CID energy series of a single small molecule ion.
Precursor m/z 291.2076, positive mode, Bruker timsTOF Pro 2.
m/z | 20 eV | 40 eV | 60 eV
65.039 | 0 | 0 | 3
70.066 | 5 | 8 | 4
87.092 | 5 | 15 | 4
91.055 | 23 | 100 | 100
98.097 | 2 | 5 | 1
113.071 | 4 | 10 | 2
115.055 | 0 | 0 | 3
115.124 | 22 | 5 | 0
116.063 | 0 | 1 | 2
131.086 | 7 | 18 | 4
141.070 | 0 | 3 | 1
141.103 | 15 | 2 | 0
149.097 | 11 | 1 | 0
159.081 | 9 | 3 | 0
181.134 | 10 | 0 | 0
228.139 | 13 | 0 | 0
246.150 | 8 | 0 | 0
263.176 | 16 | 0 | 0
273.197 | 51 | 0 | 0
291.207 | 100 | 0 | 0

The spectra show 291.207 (C17H27N2O2+) as the strongest signal at low energy, with 91.055 (C7H7+) taking its place at high energy.
What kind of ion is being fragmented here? [M+H]+. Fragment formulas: 273.197 C17H25N2O+; 263.176 C15H23N2O2+; 228.139 C15H18NO+; 181.134 C10H17N2O+; 149.097 C10H13O+; 141.103 C7H13N2O+; 131.086 C10H11+; 115.124 C6H15N2+. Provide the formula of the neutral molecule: C17H26N2O2. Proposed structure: CN(C)C1CCN(C(=O)C(C)(O)CCc2ccccc2)C1. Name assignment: 1-[3-(dimethylamino)pyrrolidin-1-yl]-2-hydroxy-2-methyl-4-phenylbutan-1-one.
